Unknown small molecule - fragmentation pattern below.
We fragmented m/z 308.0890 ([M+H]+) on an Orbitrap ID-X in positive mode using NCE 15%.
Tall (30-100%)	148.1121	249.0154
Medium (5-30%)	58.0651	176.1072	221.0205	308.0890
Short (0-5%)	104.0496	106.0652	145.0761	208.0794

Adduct [M+H]+ -> M = 308.0890 - 1.0073 = 307.0817 Da
Tolerance 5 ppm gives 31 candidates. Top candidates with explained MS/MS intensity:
C10H14FN3O7 +0.5 ppm, 87%
C14H17N3OS2 +1.4 ppm, 100%
C11H13ClF3N5 +1.8 ppm, 85%
C13H19ClFNO2S +2.7 ppm, 99%
C12H19FNO3PS +3.2 ppm, 95%
Equal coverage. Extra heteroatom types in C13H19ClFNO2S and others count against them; C14H17N3OS2 stands (+1.4 ppm, RDBE 8).
Fragment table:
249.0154 C11H9N2OS2+, loss of C3H9N
221.0205 C10H9N2S2+, loss of C4H9NO
176.1072 C11H14NO+, loss of C3H4N2S2
148.1121 C10H14N+, loss of C4H4N2OS2
58.0651 C3H8N+, loss of C11H10N2OS2
The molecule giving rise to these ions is S(c1nnc(C)s1)C(C(=O)NC(C)C)c1ccccc1 (C14H17N3OS2).
